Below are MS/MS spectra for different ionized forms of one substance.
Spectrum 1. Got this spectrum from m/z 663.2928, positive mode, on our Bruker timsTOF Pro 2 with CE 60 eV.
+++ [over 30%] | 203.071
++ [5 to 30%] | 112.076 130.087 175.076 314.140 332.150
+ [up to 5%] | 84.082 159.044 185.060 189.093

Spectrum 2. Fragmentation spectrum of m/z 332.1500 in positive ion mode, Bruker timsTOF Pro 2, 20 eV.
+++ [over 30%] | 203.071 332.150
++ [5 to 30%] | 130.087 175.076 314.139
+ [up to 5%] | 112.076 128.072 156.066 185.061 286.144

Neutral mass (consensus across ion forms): 331.1428 from 663.2928 as [2M+H]+; 331.1427 from 332.1500 as [M+H]+
1. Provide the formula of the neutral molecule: C18H21NO5
2. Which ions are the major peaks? from the [M+H]+ precursor, 314.139 C18H20NO4+, 203.071 C12H11O3+, 175.076 C11H11O2+, 130.087 C6H12NO2+, 112.076 C6H10NO+
3. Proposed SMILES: O=C(O)C1CCCN(C(=O)C2CC2c2ccc3c(c2)OCCO3)C1
